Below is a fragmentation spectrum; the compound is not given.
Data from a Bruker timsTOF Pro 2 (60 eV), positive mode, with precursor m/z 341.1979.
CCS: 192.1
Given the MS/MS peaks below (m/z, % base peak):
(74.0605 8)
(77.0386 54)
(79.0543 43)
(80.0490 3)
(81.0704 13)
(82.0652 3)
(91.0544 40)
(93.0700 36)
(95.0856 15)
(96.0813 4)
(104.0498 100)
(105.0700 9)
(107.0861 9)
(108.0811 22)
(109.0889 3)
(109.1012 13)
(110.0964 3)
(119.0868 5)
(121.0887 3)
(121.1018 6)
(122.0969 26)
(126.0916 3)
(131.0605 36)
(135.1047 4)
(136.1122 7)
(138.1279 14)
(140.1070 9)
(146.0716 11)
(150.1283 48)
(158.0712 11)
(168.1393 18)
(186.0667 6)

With [M+H]+ as the ion type, we get M = 341.1979 - 1.0073 = 340.1906.
The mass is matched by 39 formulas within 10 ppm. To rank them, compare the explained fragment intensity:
C19H24N4O2 +2.1 ppm, 100%
C12H21FN10O +6.6 ppm, 99%
C16H25FN4O3 -1.3 ppm, 97%
C16H28N4O2S -7.9 ppm, 97%
Top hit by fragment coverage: C19H24N4O2 [+2.1 ppm, RDBE 10]
Product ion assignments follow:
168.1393 C10H18NO+, loss of C9H7N3O
150.1283 C10H16N+, loss of C9H9N3O2
122.0969 C8H12N+, loss of C11H13N3O2
108.0811 C7H10N+, loss of C12H15N3O2
95.0856 C7H11+, loss of C12H14N4O2
93.0700 C7H9+, loss of C12H16N4O2
91.0544 C7H7+, loss of C12H18N4O2
79.0543 C6H7+, loss of C13H18N4O2
77.0386 C6H5+, loss of C13H20N4O2; phenyl
Substructure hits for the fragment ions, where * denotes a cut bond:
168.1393 *C(=O)N1CCC(*)(C2CCC2)CC1
79.0543 *c1ccccc1
77.0386 *c1ccccc1
Match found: C19H24N4O2 / O=C(Cn1cnc(-c2ccccc2)n1)N1CCC(O)(C2CCC2)CC1
